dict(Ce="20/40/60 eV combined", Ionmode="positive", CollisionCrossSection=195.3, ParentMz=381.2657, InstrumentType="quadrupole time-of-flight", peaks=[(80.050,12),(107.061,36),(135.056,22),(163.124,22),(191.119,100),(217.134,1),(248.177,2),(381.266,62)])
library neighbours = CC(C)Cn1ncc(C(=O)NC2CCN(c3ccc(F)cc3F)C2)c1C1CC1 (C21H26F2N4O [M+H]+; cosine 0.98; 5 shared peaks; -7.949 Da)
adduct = [M+H]+
formula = C23H32N4O
precursor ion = C23H33N4O+
fragments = 191.119 C11H15N2O+, 163.124 C10H15N2+, 135.056 C7H7N2O+, 107.061 C6H7N2+, 80.050 C5H6N+
smiles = CC(C)Cn1ncc(C(=O)N2CCCN(Cc3ccccc3)CC2)c1C1CC1
